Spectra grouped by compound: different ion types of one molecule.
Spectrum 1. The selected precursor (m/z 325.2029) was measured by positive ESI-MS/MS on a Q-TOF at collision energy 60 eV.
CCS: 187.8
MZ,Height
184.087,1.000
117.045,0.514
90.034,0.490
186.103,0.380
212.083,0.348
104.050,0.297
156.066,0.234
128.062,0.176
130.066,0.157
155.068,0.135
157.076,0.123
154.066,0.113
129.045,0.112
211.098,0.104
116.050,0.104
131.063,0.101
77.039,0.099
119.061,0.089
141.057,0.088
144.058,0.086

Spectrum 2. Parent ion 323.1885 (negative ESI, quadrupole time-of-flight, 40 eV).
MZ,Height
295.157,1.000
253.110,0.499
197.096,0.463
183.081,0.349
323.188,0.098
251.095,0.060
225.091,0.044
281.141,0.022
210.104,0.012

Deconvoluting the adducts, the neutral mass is 324.1956 from 325.2029 as [M+H]+, 324.1958 from 323.1885 as [M-H]-.
{"formula": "C19H24N4O", "fragments": "from the [M-H]- precursor, 295.157 C17H19N4O-, 253.110 C14H13N4O-, 251.095 C14H11N4O-, 197.096 C14H13O-, 183.081 C13H11O-", "smiles": "CC(C)N(C(=O)c1ccc(-c2nc(C3CC3)n[nH]2)cc1)C1CCC1", "name": "N-cyclobutyl-4-(3-cyclopropyl-1H-1,2,4-triazol-5-yl)-N-(propan-2-yl)benzamide"}
